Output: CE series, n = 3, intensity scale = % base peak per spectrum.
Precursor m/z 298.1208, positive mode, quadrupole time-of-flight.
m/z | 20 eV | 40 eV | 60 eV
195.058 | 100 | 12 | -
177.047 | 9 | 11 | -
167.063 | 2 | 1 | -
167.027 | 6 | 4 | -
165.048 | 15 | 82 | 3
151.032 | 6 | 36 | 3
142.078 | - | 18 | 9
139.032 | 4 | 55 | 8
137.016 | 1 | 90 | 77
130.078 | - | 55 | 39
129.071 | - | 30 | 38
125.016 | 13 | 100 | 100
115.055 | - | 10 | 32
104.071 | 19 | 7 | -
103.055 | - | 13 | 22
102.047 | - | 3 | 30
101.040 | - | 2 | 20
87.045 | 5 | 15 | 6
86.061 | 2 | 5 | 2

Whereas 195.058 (C11H12ClO+) is the most intense fragment under gentle conditions, 125.016 (C7H6Cl+) prevails under harsh ones.
Note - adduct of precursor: [M+H]+. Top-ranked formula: C15H20ClNO3. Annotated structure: O=C(O)CCCNC1(c2ccc(Cl)cc2)CCOCC1.
